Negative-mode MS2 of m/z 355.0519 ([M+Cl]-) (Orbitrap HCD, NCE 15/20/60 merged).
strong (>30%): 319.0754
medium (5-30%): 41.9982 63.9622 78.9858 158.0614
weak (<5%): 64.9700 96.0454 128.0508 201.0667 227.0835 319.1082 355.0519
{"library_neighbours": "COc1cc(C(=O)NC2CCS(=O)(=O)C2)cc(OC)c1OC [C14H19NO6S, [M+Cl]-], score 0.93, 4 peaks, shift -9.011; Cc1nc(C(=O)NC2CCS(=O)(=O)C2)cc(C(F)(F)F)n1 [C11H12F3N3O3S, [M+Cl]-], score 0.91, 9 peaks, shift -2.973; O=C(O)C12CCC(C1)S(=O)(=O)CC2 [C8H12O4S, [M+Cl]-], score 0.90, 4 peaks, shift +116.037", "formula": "C15H16N2O4S", "fragments": "319.0754 C15H15N2O4S-; 78.9858 CH3O2S-; 63.9622 O2S-", "neutral_losses": "ClH (hydrogen chloride) to 319.0754", "diagnostic_ions": "41.9982 = cyanate", "smiles": "c1cc(OC)cc2c(C(=O)NC3CCS(=O)(=O)C3)ccnc12"}
